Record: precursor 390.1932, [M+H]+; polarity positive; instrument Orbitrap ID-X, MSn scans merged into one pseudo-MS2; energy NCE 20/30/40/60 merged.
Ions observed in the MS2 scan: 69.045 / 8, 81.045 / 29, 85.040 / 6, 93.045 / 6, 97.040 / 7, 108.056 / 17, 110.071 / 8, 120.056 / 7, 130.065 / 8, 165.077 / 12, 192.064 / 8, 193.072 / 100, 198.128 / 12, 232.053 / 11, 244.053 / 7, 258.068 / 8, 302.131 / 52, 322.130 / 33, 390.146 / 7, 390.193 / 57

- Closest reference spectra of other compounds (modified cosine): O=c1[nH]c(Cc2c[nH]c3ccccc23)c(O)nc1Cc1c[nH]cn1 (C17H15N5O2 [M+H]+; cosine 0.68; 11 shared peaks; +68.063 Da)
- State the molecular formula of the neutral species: C22H23N5O2
- Structural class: Pyrroloindoles
- Can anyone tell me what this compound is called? Roquefortine C
- What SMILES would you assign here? C=CC(C)(C)C12CC3C(=O)NC(=Cc4cnc[nH]4)C(=O)N3C1Nc1ccccc12
- Natural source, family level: Trichocomaceae
